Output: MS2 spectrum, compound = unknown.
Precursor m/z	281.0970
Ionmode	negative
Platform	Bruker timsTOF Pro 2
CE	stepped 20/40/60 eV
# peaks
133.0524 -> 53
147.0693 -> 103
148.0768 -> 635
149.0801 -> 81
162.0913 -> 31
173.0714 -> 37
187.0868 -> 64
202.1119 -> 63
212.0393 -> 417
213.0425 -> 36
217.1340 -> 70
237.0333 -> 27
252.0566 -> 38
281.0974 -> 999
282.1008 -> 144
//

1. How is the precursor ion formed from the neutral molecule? [M-H]-
2. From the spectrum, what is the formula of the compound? C13H18N2O3S
3. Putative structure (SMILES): CC(=O)N(C)c1ccc(S(=O)(=O)NC2(C)CC2)cc1
